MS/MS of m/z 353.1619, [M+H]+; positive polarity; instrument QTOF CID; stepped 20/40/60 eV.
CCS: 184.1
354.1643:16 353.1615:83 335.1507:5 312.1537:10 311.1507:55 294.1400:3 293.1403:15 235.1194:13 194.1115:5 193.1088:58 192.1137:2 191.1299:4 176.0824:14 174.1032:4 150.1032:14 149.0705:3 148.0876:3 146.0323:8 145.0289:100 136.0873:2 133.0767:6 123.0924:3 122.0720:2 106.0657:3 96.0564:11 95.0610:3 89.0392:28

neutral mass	352.1535
formula	C19H20N4O3
smiles	CC(=O)Nc1c[nH]nc1C1CCCN(C(=O)c2cc3ccccc3o2)C1
